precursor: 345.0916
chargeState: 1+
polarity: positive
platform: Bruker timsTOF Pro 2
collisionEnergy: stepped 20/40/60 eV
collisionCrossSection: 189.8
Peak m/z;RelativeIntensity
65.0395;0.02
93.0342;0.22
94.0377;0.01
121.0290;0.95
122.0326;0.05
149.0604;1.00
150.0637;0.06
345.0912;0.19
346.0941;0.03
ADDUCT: [M+H]+
FORMULA: C17H16N2O4S
SMILES: S(C)(=O)(=O)c1ccc(-c2noc(-c3ccc(OCC)cc3)n2)cc1
